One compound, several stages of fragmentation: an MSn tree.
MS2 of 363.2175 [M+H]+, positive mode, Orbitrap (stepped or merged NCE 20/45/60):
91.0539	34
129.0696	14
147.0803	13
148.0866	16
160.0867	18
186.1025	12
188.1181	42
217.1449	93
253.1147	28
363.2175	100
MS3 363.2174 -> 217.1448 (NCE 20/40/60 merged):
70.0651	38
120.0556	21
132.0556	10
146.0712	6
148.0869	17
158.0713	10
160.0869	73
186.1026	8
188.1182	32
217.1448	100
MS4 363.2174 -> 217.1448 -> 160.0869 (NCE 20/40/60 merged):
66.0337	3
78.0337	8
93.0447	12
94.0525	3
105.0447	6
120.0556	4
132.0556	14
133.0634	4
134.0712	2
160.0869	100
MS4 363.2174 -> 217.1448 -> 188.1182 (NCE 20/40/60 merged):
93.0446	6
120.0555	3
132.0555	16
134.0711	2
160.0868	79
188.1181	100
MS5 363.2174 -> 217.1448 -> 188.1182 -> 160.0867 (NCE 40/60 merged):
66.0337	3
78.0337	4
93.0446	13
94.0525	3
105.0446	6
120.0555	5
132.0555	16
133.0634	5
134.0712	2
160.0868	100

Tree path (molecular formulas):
C22H27N4O+ -(C10H10O)-> C12H17N4+ -(C3H7N)-> C9H10N3+
C22H27N4O+ -(C10H10O)-> C12H17N4+ -(CH3N)-> C11H14N3+ -(C2H4)-> C9H10N3+
Provide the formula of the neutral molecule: C22H26N4O
Library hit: 1-(3-{3-ETHYL-3H-IMIDAZO[4,5-B]PYRIDIN-2-YL}PYRROLIDIN-1-YL)-4-PHENYLBUTAN-1-ONE
Tentative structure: CCn1c(C2CCN(C(=O)CCCc3ccccc3)C2)nc2cccnc21
